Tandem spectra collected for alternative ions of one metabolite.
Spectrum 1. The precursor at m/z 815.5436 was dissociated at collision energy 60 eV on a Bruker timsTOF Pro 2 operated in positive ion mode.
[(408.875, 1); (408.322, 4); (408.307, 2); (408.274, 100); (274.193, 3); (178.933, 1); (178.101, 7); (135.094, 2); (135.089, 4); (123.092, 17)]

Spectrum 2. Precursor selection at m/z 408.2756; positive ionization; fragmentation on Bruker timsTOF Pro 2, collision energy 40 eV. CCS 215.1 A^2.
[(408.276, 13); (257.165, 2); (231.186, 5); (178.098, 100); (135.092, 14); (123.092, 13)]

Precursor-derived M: 407.2682 from 815.5436 as [2M+H]+, 407.2683 from 408.2756 as [M+H]+.
- State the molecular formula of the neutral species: C24H33N5O
- For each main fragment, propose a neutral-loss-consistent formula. from the [2M+H]+ precursor, 408.274 C24H34N5O+, 123.092 C7H11N2+
- What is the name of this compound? 8-benzyl-N-({5H,6H,7H,8H-imidazo[1,2-a]pyridin-3-yl}methyl)-2,8-diazaspiro[4.5]decane-2-carboxamide
- Proposed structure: O=C(NCc1cnc2n1CCCC2)N1CCC2(CCN(Cc3ccccc3)CC2)C1
